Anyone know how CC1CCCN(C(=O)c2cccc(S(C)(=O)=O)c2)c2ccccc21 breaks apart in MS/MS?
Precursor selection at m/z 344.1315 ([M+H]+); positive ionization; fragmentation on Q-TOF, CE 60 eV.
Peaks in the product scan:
strong (>30%): 155.017 [C7H7O2S+] 183.013 [C8H7O3S+]
medium (5-30%): 76.032 [C6H4+] 77.039 [C6H5+] 78.047 [C6H6+] 79.056 91.055 [C7H7+] 104.026 [C7H4O+] 105.034 [C7H5O+] 106.042 [C7H6O+] 107.013 107.050 [C7H7O+] 109.011 [C6H5S+] 109.029 110.018 [C6H6S+] 128.050 [C9H6N+] 204.081 [C15H10N+] 205.090
weak (<5%): 180.082 [C13H10N+]
Collision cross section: 176.8
